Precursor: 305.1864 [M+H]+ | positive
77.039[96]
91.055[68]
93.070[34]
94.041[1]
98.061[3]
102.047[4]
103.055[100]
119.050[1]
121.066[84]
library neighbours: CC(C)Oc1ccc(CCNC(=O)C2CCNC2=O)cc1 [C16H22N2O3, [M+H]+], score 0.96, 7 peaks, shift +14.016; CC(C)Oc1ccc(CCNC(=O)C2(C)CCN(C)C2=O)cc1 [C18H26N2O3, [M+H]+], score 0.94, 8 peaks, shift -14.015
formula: C17H24N2O3
precursor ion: C17H25N2O3+
smiles: C1(C)(C(=O)NCCc2ccc(OC(C)C)cc2)CCNC1=O
instrument: Bruker timsTOF Pro 2
collision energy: 60 eV
ccs: 175.8
